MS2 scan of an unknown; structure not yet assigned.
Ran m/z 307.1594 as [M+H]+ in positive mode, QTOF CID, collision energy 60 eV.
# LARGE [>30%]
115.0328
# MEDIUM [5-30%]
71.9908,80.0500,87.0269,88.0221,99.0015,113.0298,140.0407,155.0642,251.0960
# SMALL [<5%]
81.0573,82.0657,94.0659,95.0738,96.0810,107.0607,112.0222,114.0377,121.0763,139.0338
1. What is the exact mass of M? 306.1514
2. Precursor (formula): C15H23N4OS+
3. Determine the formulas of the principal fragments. 251.0960 C11H15N4OS+, 94.0659 C6H8N+, 80.0500 C5H6N+
4. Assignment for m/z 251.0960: C11H15N4OS+
5. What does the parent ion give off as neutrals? C4H8 (butene) to 251.0960
6. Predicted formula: C15H22N4OS
7. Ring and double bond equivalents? 7
8. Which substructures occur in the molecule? aniline nitrogen; pyrrolidine; imidazole
9. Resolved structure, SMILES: CC(C)(C)c1cn2nc(N3CCC4(CCOC4)C3)sc2n1
